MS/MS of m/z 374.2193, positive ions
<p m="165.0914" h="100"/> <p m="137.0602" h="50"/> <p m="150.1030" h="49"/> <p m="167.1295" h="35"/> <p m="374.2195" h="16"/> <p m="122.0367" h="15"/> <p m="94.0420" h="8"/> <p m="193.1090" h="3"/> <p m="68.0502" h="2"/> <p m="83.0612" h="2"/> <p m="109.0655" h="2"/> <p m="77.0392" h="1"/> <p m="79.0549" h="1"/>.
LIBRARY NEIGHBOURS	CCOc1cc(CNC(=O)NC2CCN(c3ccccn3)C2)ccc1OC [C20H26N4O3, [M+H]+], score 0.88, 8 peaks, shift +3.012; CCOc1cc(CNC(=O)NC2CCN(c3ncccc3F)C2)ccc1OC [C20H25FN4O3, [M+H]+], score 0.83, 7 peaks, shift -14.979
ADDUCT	[M+H]+
FORMULA	C19H27N5O3
FRAGMENTS	167.1295 C8H15N4+, 165.0914 C10H13O2+, 150.1030 C8H12N3+, 137.0602 C8H9O2+
SMILES	CCOc1cc(CNC(=O)NC2CCCn3nc(CC)nc32)ccc1OC
NAME	1-[(3-ethoxy-4-methoxyphenyl)methyl]-3-{2-ethyl-5H,6H,7H,8H-[1,2,4]triazolo[1,5-a]pyridin-8-yl}urea
INSTRUMENT	Bruker timsTOF Pro 2
COLLISION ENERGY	20/40/60 eV combined
CCS	190.2
